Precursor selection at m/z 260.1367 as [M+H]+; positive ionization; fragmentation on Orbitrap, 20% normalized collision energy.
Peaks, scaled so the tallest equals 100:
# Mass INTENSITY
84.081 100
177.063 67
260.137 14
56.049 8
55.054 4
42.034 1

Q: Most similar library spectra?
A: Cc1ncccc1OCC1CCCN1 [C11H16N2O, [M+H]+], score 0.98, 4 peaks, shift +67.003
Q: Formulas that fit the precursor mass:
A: C10H13N9 (+0.1 ppm), C12H16F3N3 (-0.8 ppm), C7H14FN9O (-4.3 ppm)
Q: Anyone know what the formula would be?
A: C12H16F3N3
Q: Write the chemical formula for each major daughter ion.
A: 177.063 C7H8F3N2+; 84.081 C5H10N+; 56.049 C3H6N+; 55.054 C4H7+
Q: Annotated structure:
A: CN(c1ccnc(C(F)(F)F)c1)C1CCNCC1
